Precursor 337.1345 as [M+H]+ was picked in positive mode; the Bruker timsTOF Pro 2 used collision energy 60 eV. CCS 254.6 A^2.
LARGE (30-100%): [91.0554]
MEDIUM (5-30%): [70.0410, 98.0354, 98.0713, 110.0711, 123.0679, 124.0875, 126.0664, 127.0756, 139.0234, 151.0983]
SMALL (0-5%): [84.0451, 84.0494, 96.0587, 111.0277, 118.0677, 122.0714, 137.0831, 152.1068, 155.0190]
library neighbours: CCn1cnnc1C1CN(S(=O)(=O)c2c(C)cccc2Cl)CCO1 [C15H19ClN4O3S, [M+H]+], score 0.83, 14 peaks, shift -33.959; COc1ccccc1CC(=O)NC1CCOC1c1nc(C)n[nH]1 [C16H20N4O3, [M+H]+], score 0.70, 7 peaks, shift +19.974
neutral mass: 336.1256
candidate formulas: C17H21ClF4 (+1.3 ppm), C13H22F5O2P (-1.6 ppm), C15H20N4O3S (+4.8 ppm), C12H18F2N4O5 (+8.0 ppm); 62 CHNOPSFCl formulas within 10 ppm
formula: C15H20N4O3S
fragments: 151.0983 C7H11N4+; 123.0679 C5H7N4+; 91.0554 C7H7+
groups: sulfonamide, benzene ring, morpholine
smiles: CCn1cnnc1C1CN(S(=O)(=O)c2ccc(C)cc2)CCO1
